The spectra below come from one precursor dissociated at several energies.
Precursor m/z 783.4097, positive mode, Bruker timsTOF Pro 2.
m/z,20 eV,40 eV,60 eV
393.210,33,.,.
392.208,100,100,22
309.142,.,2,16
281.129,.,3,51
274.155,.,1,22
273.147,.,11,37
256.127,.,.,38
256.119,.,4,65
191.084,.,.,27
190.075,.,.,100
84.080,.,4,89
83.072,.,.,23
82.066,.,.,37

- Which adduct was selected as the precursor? [2M+H]+
- Assigned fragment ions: 392.208 C22H26N5O2+, 256.119 C13H14N5O+, 84.080 C5H10N+, 83.072 C5H9N+, 82.066 C5H8N+
- From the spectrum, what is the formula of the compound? C22H25N5O2
- Report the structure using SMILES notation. Cc1c(C(=O)Nc2ccc(OCc3ccccc3)cc2)nnn1C1CCNCC1
